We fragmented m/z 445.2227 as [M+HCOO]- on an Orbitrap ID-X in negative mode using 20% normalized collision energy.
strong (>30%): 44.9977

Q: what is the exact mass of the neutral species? 400.2250. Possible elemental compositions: C24H32O5 (-1.2 ppm), C17H32N6O3S (-2.9 ppm), C17H29F5N4O (-4.1 ppm); 35 CHNOPSFCl formulas within 5 ppm. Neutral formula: C24H32O5. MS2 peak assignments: 44.9977 CHO2-. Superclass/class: Lipids and lipid-like molecules > Steroids and steroid derivatives > Pregnane steroids. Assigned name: deprodone propionate. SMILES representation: C12(C)C=CC(=O)C=C1CCC1C2C(O)CC2(C)C1CCC2(OC(=O)CC)C(C)=O.
